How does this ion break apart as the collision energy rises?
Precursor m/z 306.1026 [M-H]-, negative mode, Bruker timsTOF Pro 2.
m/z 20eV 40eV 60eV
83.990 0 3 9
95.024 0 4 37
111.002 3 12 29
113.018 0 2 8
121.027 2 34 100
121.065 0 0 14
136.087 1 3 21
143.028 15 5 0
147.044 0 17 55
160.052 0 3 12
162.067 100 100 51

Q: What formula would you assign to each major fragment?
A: 162.067 C8H8N3O-; 160.052 C8H6N3O-; 143.028 C5H7N2OS-; 136.087 C7H10N3-; 111.002 C4H3N2S-; 95.024 C4H3N2O-
Q: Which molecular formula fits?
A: C13H17N5O2S
Q: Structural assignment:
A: COCc1csc(NC(=O)Nc2cc(C3CC3C)n[nH]2)n1
